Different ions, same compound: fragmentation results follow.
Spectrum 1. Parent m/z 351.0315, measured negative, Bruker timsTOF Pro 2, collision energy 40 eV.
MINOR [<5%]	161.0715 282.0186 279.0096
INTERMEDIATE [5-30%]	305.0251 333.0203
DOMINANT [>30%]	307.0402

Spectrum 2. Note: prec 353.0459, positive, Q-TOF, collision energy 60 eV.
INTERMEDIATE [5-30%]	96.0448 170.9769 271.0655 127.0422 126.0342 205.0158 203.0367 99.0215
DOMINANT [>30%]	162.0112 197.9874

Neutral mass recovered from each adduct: 352.0388 from 351.0315 as [M-H]-; 352.0386 from 353.0459 as [M+H]+.
- Provide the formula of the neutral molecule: C16H14Cl2N2O3
- Product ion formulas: from the [M-H]- precursor, 333.0203 C16H11Cl2N2O2-, 307.0402 C15H13Cl2N2O-, 305.0251 C15H11Cl2N2O-, 282.0186 C15H7ClN2O2-, 161.0715 C9H9N2O-
- Molecular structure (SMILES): Cc1nc(C=Cc2c(Cl)cccc2Cl)[nH]c(=O)c1CCC(=O)O
